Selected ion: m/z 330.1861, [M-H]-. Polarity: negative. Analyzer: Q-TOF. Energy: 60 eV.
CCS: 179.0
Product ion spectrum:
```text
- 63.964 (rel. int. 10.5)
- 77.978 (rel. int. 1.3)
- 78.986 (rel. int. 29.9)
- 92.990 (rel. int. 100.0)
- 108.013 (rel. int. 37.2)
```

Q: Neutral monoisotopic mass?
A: 331.1930
Q: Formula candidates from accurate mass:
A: C15H26F5NO (-0.2 ppm), C15H29N3O3S (+1.2 ppm), C10H24F3N7O2 (-3.0 ppm), C11H25N9OS (+9.4 ppm); 21 CHNOPSFCl formulas within 10 ppm
Q: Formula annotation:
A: C15H29N3O3S
Q: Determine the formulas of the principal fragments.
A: 108.013 C2H6NO2S-, 92.990 CH3NO2S-, 78.986 CH3O2S-, 63.964 O2S-
Q: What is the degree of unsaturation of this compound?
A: 3
Q: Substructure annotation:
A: amide, tertiary amine, sulfonamide, piperidine
Q: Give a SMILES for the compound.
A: N(CC1(N2CCCCC2)CCCCC1)C(=O)CS(=O)(=O)NC
